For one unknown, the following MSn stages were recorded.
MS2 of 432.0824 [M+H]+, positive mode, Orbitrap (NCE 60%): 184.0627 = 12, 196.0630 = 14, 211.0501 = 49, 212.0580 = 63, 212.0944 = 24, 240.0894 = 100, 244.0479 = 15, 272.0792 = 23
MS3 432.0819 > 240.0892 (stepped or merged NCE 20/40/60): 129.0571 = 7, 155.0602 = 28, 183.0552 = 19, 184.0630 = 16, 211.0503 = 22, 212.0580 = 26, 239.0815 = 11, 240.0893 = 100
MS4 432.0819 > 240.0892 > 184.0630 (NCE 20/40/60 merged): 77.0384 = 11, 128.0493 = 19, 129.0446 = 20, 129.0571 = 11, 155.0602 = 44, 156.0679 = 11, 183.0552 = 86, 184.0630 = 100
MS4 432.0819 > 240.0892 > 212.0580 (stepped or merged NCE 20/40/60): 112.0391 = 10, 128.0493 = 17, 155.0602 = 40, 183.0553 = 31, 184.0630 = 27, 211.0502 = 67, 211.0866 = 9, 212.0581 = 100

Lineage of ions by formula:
C20H16F2N3O4S+ -(C6H4F2NO2S)-> C14H12N2O2+ -(C3H4O)-> C11H8N2O+
C20H16F2N3O4S+ -(C6H4F2NO2S)-> C14H12N2O2+ -(C2H4)-> C12H8N2O2+
Deduce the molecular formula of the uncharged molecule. C20H15F2N3O4S. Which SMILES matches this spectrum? CCN1C(=O)c2cc(S(=O)(=O)Nc3cc(F)ccc3F)ccc2Oc2cccnc21.
